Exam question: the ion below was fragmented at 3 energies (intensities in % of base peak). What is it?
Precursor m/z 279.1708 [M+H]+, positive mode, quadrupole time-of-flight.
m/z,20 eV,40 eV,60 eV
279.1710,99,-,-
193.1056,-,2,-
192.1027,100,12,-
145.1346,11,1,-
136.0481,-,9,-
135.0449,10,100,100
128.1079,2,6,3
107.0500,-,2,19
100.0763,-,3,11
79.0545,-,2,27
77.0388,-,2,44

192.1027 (C11H14NO2+) is most intense at low collision energy but is overtaken by 135.0449 (C8H7O2+) at high collision energy.
Fragments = 192.1027 C11H14NO2+; 145.1346 C7H17N2O+; 135.0449 C8H7O2+; 107.0500 C7H7O+; 100.0763 C5H10NO+; 79.0545 C6H7+; 77.0388 C6H5+
Formula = C15H22N2O3
Smiles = Cc1cccc(C(=O)NCCCN2CCOCC2)c1O
